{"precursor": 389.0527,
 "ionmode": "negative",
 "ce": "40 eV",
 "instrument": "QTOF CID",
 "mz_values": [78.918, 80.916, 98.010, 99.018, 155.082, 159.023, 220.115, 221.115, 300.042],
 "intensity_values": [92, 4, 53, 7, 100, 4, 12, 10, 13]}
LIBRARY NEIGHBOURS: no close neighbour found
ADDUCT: [M+HCOO]-
NEUTRAL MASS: 344.0536
FORMULA: C14H18BrFN2O2
DIAGNOSTIC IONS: 78.918 = bromide
GROUPS: amide; benzene ring; aryl fluoride; aryl bromide
SMILES: Cc1c(Br)cc(F)cc1C(=O)N(CC(N)=O)CC(C)C
